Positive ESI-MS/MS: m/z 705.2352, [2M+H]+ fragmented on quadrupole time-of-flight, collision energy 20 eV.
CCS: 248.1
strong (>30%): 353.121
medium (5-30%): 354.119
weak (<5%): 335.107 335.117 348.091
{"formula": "C16H15F3N4O2"}
